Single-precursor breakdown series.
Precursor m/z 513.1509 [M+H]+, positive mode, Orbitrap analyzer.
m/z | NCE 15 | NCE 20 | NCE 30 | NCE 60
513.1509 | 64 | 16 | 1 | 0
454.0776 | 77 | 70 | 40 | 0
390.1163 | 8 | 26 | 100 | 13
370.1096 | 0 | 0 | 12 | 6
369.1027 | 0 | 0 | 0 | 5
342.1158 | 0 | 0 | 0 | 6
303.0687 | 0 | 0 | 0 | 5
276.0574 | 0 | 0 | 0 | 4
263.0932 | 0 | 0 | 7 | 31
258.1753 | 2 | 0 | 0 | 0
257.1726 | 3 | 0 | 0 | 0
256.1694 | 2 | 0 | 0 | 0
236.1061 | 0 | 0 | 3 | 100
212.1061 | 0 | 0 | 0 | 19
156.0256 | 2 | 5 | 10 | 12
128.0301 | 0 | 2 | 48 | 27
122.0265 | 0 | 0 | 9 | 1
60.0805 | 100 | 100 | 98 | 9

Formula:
C24H22F2N6O3S
What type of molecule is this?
Carbonyl compounds
Any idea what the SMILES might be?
CCN(C)S(=O)(=O)Nc1ccc(F)c(C(=O)c2c[nH]c3ncc(-c4cnc(C5CC5)nc4)cc23)c1F
